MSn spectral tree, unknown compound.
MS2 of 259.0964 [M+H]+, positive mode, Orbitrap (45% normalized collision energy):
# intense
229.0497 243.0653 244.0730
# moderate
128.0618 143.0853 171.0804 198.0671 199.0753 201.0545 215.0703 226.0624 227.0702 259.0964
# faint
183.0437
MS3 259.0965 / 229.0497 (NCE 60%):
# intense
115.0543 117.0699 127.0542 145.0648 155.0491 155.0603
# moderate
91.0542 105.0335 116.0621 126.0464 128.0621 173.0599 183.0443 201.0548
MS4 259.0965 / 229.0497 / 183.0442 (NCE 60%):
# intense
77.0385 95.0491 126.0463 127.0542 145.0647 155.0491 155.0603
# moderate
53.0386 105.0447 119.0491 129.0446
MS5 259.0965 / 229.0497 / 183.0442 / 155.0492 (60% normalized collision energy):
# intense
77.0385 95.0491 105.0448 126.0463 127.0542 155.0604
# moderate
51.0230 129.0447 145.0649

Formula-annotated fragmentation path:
C15H15O4+, minus C2H6 gives C13H9O4+, minus CH2O2 gives C12H7O2+, minus CO gives C11H7O+
Identify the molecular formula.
C15H14O4
Best-matching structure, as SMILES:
COc1c2c(cc3ccc(=O)oc13)C=CC(C)(C)O2
What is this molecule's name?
Luvangetin
Family-level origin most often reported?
Rutaceae
